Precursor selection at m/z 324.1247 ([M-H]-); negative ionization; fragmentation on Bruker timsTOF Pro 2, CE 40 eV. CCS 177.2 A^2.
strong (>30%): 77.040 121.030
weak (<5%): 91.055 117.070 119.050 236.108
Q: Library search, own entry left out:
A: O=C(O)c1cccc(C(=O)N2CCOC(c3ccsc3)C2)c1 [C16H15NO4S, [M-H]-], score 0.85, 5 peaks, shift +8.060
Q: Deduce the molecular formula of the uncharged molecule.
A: C19H19NO4
Q: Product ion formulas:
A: 121.030 C7H5O2-; 91.055 C7H7-; 77.040 C6H5-
Q: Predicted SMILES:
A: O=C(O)c1cccc(C(=O)N2CCOC(Cc3ccccc3)C2)c1
